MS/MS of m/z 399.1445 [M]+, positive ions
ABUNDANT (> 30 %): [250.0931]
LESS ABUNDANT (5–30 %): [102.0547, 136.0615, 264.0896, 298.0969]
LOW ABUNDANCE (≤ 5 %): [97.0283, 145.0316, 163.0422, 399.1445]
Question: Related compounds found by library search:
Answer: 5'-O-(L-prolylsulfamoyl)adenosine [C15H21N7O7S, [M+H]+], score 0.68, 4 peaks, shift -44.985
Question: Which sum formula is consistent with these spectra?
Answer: C15H23N6O5S+
Question: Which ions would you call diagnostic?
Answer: 136.0615 = protonated adenine
Question: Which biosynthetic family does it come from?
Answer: Carbohydrates; Nucleosides; Purine nucleos(t)ides
Question: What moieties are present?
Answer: carboxylic acid, alcohol, primary amine, imidazole, pyrimidine
Question: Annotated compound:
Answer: S-adenosyl-L-methionine
Question: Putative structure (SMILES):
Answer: C[S+](CCC(N)C(=O)O)CC1OC(n2cnc3c(N)ncnc32)C(O)C1O
Question: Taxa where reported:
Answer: Homo sapiens, Arabidopsis thaliana
Question: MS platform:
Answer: Orbitrap ID-X
Question: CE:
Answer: NCE 15%
